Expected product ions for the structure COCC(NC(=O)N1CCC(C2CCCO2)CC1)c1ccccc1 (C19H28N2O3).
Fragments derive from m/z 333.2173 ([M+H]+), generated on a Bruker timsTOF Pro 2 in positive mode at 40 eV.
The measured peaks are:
71.0500 (20, C4H7O+), 77.0396 (8, C6H5+), 79.0550 (9, C6H7+), 82.0661 (7, C5H8N+), 84.0815 (8, C5H10N+), 91.0550 (7, C7H7+), 93.0708 (14, C7H9+), 95.0863 (17, C7H11+), 96.0820 (18, C6H10N+), 103.0550 (37, C8H7+), 105.0703 (19, C8H9+), 109.1016 (10, C8H13+), 110.0970 (7, C7H12N+), 117.0704 (9, C9H9+), 135.0811 (28, C9H11O+), 138.1282 (100, C9H16N+), 154.1229 (9, C9H16NO+), 156.1389 (84, C9H18NO+), 164.1073 (8, C10H14NO+), 182.1183 (24, C10H16NO2+)
